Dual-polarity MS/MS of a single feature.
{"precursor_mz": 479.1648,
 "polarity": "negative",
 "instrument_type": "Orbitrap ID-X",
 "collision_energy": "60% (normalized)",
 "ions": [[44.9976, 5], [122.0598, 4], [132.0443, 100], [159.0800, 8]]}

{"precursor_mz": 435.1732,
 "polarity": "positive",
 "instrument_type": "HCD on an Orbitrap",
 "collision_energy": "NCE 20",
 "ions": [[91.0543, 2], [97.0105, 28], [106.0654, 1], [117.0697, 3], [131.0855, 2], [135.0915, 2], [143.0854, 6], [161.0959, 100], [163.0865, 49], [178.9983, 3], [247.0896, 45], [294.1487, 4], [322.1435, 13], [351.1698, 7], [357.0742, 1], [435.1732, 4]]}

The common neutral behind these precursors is 434.1666 from 479.1648 as [M+HCOO]-, 434.1659 from 435.1732 as [M+H]+.
Q: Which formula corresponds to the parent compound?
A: C25H26N2O3S
Q: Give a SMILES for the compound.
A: c1cc(CC(=O)NCc2cccs2)ccc1NC(=O)C1(c2ccccc2)CCOCC1
